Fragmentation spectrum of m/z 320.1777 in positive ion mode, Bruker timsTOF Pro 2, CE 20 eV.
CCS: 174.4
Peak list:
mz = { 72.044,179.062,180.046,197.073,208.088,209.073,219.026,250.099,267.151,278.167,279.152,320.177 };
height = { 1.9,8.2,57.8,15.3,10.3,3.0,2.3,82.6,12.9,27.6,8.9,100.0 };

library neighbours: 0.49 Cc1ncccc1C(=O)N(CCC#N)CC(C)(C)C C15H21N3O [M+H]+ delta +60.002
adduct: [M+H]+
formula: C17H22FN3O2
rdbe: 8
groups: amide; nitrile; benzene ring; aryl fluoride
smiles: N#CCCN(CC(C)(C)C)C(=O)c1cc(NC(C)=O)ccc1F
